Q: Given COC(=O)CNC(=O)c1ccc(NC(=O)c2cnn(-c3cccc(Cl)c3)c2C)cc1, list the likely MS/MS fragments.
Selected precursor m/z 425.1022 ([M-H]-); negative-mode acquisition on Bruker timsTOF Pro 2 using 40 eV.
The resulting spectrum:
mz 64.0194 abund 2
mz 92.0513 abund 3
mz 126.0119 abund 49
mz 147.0567 abund 21
mz 150.0120 abund 9
mz 155.0613 abund 3
mz 157.0407 abund 7
mz 164.0268 abund 3
mz 175.0514 abund 12
mz 191.0388 abund 100
mz 201.0315 abund 18
mz 207.0781 abund 19
Ion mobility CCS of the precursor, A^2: 217.7
